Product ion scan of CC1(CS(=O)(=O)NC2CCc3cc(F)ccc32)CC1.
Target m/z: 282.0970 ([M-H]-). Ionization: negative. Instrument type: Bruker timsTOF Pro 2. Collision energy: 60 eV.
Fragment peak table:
big peaks: 78.9746 [HNO2S-] 63.9622 [O2S-]
mid-size peaks: 194.0059 194.0113
small peaks: 146.0548 133.0443 [C9H6F-] 77.9662 [NO2S-]
